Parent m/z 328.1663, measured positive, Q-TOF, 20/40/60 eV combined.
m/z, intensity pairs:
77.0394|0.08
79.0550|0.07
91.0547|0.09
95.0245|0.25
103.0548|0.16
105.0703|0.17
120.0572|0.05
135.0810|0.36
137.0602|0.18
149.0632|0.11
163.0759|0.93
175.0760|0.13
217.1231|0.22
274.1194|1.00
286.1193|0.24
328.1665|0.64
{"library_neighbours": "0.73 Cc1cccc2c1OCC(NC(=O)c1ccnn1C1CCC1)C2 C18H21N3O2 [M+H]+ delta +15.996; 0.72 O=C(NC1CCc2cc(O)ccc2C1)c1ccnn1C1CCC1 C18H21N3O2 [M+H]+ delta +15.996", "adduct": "[M+H]+", "formula": "C18H21N3O3", "fragments": "274.1194 C14H16N3O3+; 163.0759 C10H11O2+; 135.0810 C9H11O+", "diagnostic_ions": "91.0547 = benzyl/tropylium; 77.0394 = phenyl", "smiles": "COc1ccc2c(c1)OCC(NC(=O)c1ccnn1C1CCC1)C2"}
